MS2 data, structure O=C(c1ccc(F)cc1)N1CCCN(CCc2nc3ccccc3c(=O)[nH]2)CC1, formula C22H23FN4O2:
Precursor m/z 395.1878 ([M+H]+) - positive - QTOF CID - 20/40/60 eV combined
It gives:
95.030 6 C6H4F+
123.025 41 C7H4FO+
180.083 7 C10H11FNO+
192.083 100 C11H11FNO+
235.126 95 C13H16FN2O+
Collision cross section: 190.1
